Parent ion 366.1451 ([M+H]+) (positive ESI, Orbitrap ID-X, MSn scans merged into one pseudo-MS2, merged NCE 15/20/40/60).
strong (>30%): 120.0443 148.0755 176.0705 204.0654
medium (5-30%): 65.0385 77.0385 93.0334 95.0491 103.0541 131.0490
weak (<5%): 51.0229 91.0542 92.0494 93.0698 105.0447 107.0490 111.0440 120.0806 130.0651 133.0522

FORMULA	C20H19N3O4
NAME	4-{[3-(2-ETHOXYPHENYL)-1,2,4-OXADIAZOL-5-YL]METHYL}-2-METHYL-3,4-DIHYDRO-2H-1,4-BENZOXAZIN-3-ONE
SMILES	CCOc1ccccc1-c1noc(CN2C(=O)C(C)Oc3ccccc32)n1
